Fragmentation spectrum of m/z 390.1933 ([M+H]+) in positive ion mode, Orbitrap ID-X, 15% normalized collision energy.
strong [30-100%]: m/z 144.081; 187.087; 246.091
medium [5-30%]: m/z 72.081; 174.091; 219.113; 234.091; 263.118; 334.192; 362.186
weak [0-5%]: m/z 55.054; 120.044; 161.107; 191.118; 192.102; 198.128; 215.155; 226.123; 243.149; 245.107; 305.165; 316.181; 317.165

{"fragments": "243.149 C15H19N2O+; 187.087 C11H11N2O+; 144.081 C10H10N+; 72.081 C4H10N+", "formula": "C22H23N5O2", "rdbe": "14", "groups": "amide; benzene ring; indole", "smiles": "CC(C)C(C(=O)NCCc1c[nH]c2ccccc12)n1nnc2ccccc2c1=O", "name": "EiM07-17983"}
